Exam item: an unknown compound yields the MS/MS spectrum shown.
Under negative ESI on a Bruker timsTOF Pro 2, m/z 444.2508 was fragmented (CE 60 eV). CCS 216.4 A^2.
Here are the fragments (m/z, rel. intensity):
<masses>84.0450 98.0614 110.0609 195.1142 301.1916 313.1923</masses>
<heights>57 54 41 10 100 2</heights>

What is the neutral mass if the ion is [M+HCOO]-? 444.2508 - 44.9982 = 399.2526 Da.
Neutral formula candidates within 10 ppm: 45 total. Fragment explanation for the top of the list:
C16H33N9OS -0.7 ppm, 100%
C23H33N3O3 +1.0 ppm, 100%
C21H38NO4P -3.1 ppm, 100%
C21H30FN7 -5.2 ppm, 100%
C19H29N9O +7.7 ppm, 100%
Fragment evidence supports C23H33N3O3 and C21H30FN7 equally; accepted formula C23H33N3O3 at +1.0 ppm with RDBE 9.
Fragment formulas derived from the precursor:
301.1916 C18H25N2O2-, loss of C6H9NO3
195.1142 C10H15N2O2-, loss of C14H19NO3
110.0609 C6H8NO-, loss of C18H26N2O4
98.0614 C5H8NO-, loss of C19H26N2O4
84.0450 C4H6NO-, loss of C20H28N2O4
Substructures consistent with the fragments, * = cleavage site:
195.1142 *NC(=O)C1CCCN(C(=O)C2CC2)C1
84.0450 *N(*)C(=O)C1CC1
All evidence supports C23H33N3O3 with the connectivity O=C(NC1CN(Cc2ccccc2)CCC1CO)C1CCCN(C(=O)C2CC2)C1.
